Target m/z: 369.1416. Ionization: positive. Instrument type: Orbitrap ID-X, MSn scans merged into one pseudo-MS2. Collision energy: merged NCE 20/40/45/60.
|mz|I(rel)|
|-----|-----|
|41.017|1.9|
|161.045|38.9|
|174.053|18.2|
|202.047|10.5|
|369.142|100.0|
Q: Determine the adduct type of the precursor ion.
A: [M+Na]+
Q: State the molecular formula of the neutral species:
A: C18H22N2O5
Q: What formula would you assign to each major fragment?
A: 202.047 C9H9NNaO3+; 174.053 C8H9NNaO2+
Q: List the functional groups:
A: amide, methoxy, benzene ring, pyridine
Q: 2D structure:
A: COc1ccccc1OCCNC(=O)Cn1cc(OC)c(=O)cc1C
